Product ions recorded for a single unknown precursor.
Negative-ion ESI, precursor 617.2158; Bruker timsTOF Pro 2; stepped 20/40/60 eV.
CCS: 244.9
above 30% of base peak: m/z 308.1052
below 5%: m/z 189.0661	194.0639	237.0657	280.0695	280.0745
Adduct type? [2M-H]-
Which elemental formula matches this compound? C17H15N3O3
Structure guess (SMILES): CCn1c(=O)[nH]c2cc(C(=O)Nc3ccccc3)ccc2c1=O
Chemical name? 3-ethyl-2,4-dioxo-N-phenyl-1,2,3,4-tetrahydroquinazoline-7-carboxamide
